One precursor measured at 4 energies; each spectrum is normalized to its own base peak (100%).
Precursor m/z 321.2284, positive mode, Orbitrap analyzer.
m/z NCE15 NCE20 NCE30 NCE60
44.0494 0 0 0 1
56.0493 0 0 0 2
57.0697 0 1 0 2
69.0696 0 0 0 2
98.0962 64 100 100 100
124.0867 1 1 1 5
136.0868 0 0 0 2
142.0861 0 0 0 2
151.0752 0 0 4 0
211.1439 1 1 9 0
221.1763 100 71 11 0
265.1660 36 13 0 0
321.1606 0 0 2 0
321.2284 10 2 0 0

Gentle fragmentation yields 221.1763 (C12H21N4+) as the main ion, while stronger fragmentation makes 98.0962 (C6H12N+) the main ion.
1. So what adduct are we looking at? [M+H]+
2. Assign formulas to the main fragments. 265.1660 C13H21N4O2+; 221.1763 C12H21N4+; 98.0962 C6H12N+
3. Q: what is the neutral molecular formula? C17H28N4O2
4. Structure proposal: Cc1cnc(N(C)CC2CCN(C(=O)OC(C)(C)C)CC2)nc1
